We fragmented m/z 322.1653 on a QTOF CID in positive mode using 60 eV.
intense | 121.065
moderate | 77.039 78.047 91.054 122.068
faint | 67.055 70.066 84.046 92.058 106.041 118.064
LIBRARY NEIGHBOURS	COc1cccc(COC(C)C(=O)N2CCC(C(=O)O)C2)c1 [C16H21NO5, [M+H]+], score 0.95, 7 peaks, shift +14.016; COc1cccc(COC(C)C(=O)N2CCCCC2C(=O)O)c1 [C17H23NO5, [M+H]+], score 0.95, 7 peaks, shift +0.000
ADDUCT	[M+H]+
FORMULA	C17H23NO5
FRAGMENTS	121.065 C8H9O+; 106.041 C7H6O+; 91.054 C7H7+; 78.047 C6H6+; 77.039 C6H5+
DIAGNOSTIC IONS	121.065 = methoxybenzyl; 91.054 = benzyl/tropylium; 77.039 = phenyl
SMILES	c1(CC(=O)N(CCC(=O)O)C2CCOCC2)ccc(OC)cc1
